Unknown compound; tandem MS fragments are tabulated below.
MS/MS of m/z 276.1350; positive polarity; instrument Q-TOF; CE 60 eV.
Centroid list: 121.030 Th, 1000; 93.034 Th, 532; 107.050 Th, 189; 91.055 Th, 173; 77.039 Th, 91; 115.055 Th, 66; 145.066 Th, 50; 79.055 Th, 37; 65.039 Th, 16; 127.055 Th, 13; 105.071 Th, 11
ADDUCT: [M+H]+
FORMULA: C14H17N3O3
SMILES: CCCOc1ccccc1C(=O)Nc1nonc1CC
NAME: N-(4-ethyl-1,2,5-oxadiazol-3-yl)-2-propoxybenzamide
